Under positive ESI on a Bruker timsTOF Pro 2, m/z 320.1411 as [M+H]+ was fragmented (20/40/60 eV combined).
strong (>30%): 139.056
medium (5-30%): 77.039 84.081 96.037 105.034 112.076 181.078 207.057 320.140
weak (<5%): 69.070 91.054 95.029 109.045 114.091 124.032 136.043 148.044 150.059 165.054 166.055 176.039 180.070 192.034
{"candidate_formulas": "C13H19F2N3O4 (-1.7 ppm), C16H18FN3O3 (+1.9 ppm), C12H17N9S (+3.3 ppm), C11H18F5N3O2 (+6.0 ppm), C11H24F3N3S2 (-8.0 ppm); 43 CHNOPSFCl formulas within 10 ppm", "formula": "C16H18FN3O3", "precursor_ion": "C16H19FN3O3+", "fragments": "207.057 C10H8FN2O2+; 181.078 C9H10FN2O+; 139.056 C8H8FO+; 112.076 C6H10NO+; 105.034 C7H5O+; 96.037 C6H5F+; 84.081 C5H10N+; 77.039 C6H5+", "diagnostic_ions": "109.045 = fluorobenzyl, 84.081 = tetrahydropyridinium (piperidine type), 77.039 = phenyl", "smiles": "COc1ccc(Cc2noc(C3(C)CCCNC3=O)n2)cc1F"}
